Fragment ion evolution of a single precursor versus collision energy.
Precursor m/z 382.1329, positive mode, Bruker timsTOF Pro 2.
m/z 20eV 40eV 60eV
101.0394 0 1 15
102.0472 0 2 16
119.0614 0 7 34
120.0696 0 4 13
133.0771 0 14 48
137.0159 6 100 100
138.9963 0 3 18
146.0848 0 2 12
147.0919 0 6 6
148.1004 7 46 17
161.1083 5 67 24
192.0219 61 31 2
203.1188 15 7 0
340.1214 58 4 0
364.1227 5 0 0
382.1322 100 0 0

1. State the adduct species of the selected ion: [M+H]+
2. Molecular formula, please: C21H20ClN3O2
3. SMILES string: CC(=O)N1CCCN(Cc2ncc(-c3ccccc3Cl)o2)c2ccccc21
